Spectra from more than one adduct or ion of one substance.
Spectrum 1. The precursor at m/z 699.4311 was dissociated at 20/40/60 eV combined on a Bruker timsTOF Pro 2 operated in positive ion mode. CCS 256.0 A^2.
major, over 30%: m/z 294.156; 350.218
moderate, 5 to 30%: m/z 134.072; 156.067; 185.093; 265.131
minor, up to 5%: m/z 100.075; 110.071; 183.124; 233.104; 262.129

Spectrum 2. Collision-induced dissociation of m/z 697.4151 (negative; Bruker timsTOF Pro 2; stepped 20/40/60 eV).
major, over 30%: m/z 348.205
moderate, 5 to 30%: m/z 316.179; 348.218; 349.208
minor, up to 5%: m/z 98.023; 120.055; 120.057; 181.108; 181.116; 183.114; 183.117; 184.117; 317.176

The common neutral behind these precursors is 349.2119 from 699.4311 as [2M+H]+, 349.2112 from 697.4151 as [2M-H]-.
{"formula": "C17H27N5O3", "fragments": "from the [2M-H]- precursor, 348.205 C17H26N5O3-, 316.179 C16H22N5O2-, 98.023 C4H4NO2-", "smiles": "COC1CC(c2nc(C)n[nH]2)N(C(=O)C2CC(=O)N(C(C)(C)C)C2)C1", "name": "1-tert-butyl-4-[(2S,4R)-4-methoxy-2-(3-methyl-1H-1,2,4-triazol-5-yl)pyrrolidine-1-carbonyl]pyrrolidin-2-one"}
